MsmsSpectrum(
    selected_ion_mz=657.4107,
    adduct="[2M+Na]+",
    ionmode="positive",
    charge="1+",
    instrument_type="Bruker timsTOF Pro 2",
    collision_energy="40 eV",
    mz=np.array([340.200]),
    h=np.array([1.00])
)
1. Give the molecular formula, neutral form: C18H27N3O2
2. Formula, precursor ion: C36H54N6NaO4+
3. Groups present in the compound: amide, urea, benzene ring, piperidine
4. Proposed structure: Cc1ccc(CC(C)NC(=O)C2CCCN(C(N)=O)C2)c(C)c1
